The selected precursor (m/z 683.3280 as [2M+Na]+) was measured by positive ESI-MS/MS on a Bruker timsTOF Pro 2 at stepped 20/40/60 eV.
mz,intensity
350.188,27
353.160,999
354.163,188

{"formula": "C17H22N4O3"}
